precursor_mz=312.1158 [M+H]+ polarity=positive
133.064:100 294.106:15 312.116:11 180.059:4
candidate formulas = C9H18F5N3OS (-1.8 ppm), C17H17N3OS (-2.3 ppm), C18H18NO2P (+3.2 ppm); 22 CHNOPSFCl formulas within 5 ppm
formula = C17H17N3OS
fragments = 294.106 C17H16N3S+, 180.059 C8H10N3S+, 133.064 C9H9O+
neutral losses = H2O (water) to 294.106
groups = amide; benzene ring; thiophene; pyrazole
name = 4-ETHYL-N-[2-METHYL-5-(1H-PYRAZOL-5-YL)THIOPHEN-3-YL]BENZAMIDE
smiles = CCc1ccc(C(=O)Nc2cc(-c3ccn[nH]3)sc2C)cc1
instrument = Orbitrap ID-X
collision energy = NCE 20%
